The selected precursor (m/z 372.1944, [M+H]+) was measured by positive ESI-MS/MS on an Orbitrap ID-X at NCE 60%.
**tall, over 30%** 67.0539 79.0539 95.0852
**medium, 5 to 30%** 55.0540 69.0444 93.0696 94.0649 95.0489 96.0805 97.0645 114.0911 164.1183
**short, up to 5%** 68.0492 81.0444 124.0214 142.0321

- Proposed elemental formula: C17H29N3O4S
- What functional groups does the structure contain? alcohol, methoxy, sulfonamide, pyrazole
- What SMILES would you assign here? COC1(CS(=O)(=O)NC2CC(Cn3cccn3)CC2O)CCCCC1
